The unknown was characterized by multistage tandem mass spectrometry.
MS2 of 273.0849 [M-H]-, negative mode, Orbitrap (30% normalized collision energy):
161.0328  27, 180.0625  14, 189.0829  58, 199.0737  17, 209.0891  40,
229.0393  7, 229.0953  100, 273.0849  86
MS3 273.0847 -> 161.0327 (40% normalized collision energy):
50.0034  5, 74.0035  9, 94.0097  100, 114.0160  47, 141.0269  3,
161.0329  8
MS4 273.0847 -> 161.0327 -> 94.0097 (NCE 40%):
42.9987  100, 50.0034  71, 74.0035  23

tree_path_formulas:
C12H12F3N2O2- -(C6H8O2)-> C6H4F3N2-
formula: C12H13F3N2O2
smiles: O=C(O)C1CCN(c2ccc(C(F)(F)F)cn2)CC1
